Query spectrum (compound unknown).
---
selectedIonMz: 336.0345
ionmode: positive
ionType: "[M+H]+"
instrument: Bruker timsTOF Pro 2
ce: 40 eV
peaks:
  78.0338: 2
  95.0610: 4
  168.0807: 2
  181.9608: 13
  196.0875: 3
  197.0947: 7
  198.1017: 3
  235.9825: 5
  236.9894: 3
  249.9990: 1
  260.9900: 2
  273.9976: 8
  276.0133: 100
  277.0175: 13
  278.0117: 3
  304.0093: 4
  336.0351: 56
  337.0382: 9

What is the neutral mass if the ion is [M+H]+? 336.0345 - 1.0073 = 335.0272 Da.
Allowing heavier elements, C14H14BrN3O2 fits at +0.8 ppm (RDBE 9).
Fragment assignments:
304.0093 C13H11BrN3O+, loss of methanol (CH4O)
276.0133 C12H11BrN3+, loss of C2H4O2
273.9976 C12H9BrN3+, loss of C2H6O2
235.9825 C9H7BrN3+, loss of C5H8O2
196.0875 C12H10N3+, loss of C2H5BrO2
Substructure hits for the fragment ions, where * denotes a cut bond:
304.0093 *C(=O)C1CCn2c(nnc2-c2ccccc2Br)C1
276.0133 *C1CCn2c(nnc2-c2ccccc2Br)C1
273.9976 *C1CCn2c(nnc2-c2ccccc2Br)C1
196.0875 *c1ccccc1-c1nnc2n1CCC(*)C2
Spectrum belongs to methyl 3-(2-bromophenyl)-5H,6H,7H,8H-[1,2,4]triazolo[4,3-a]pyridine-7-carboxylate (C14H14BrN3O2); structure given as COC(=O)C1CCn2c(nnc2-c2ccccc2Br)C1.
